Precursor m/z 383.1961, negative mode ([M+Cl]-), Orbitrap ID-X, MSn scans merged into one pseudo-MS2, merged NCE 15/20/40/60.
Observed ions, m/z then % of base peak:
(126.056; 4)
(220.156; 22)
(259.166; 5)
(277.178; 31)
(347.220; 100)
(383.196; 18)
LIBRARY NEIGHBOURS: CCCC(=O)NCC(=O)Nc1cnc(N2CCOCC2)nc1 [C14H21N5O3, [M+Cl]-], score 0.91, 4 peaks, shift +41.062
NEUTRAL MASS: 348.2274
CANDIDATE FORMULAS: C16H32N2O6 (+1.9 ppm), C17H28N6O2 (-1.9 ppm), C19H37ClOS (+3.8 ppm), C18H37O2PS (+4.3 ppm); 11 CHNOPSFCl formulas within 5 ppm
FORMULA: C17H28N6O2
PRECURSOR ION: C17H28ClN6O2-
FRAGMENTS: 347.220 C17H27N6O2-; 277.178 C13H21N6O-; 220.156 C11H18N5-
SMILES: N1(C)CCN(c2nc(C)c(NC(=O)CNC(=O)CCC)c(C)n2)CC1
